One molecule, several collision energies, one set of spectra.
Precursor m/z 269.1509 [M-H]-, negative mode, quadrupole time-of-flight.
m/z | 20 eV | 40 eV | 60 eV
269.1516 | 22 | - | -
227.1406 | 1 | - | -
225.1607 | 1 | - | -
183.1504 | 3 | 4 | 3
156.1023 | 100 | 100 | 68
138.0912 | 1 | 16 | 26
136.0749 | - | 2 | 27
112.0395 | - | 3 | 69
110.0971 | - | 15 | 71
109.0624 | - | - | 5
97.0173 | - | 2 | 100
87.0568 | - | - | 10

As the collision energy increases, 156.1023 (C8H14NO2-) gives way to 97.0173 (C4H3NO2-) as the dominant ion.
- Top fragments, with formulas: 156.1023 C8H14NO2-, 138.0912 C8H12NO-, 136.0749 C8H10NO-, 112.0395 C5H6NO2-, 110.0971 C7H12N-, 97.0173 C4H3NO2-
- Molecular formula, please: C13H22N2O4
- Candidate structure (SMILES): CC(=O)N(C)CC(=O)N1CCCCC1CCC(=O)O
